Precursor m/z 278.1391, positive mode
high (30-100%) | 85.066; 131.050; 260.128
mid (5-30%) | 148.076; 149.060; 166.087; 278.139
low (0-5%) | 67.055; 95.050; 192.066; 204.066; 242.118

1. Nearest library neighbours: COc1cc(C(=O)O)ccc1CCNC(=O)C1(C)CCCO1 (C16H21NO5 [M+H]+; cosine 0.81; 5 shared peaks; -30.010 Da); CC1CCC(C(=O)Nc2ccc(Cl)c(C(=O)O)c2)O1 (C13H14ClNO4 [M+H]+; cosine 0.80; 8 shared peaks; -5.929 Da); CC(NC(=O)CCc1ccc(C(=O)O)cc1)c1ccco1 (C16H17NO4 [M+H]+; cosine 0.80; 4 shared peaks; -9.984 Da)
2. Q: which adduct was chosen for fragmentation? [M+H]+
3. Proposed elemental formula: C15H19NO4
4. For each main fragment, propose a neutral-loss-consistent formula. 260.128 C15H18NO3+; 131.050 C9H7O+; 85.066 C5H9O+
5. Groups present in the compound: carboxylic acid; amide; benzene ring
6. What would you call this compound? 4-{2-[(5-methyloxolan-2-yl)formamido]ethyl}benzoic acid
7. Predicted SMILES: CC1CCC(C(=O)NCCc2ccc(C(=O)O)cc2)O1
8. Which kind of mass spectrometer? Bruker timsTOF Pro 2
9. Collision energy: 20 eV
10. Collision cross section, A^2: 165.9
